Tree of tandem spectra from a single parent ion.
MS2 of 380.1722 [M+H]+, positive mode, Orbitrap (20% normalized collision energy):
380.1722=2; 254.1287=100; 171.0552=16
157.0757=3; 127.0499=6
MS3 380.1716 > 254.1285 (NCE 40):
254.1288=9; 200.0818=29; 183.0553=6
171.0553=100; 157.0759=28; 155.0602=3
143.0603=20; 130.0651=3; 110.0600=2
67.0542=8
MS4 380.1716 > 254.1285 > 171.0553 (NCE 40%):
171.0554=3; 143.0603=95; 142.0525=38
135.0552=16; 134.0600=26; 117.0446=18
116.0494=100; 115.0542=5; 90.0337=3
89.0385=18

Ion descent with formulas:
C20H22N5O3+ -(C5H6N2O2)-> C15H16N3O+ -(C5H9N)-> C10H7N2O+
From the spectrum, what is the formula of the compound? C20H21N5O3
Can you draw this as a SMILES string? COc1cnc(OC2CCN(C(=O)c3cccc(-n4cccn4)c3)CC2)nc1
